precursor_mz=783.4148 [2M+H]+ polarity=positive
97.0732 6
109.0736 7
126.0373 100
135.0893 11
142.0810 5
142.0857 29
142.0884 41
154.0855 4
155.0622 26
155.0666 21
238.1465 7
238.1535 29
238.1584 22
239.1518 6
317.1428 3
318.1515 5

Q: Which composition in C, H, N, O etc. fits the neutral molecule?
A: C19H29N5O2S
Q: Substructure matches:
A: lactam; methoxy; secondary amine; pyrazole; thiazole
Q: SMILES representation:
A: C1(CNCc2sc(C)nc2C)CC(=O)N(CCOC)C1c1cnn(C)c1C
Q: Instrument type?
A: Bruker timsTOF Pro 2
Q: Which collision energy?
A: 60 eV
Q: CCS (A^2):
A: 282.4
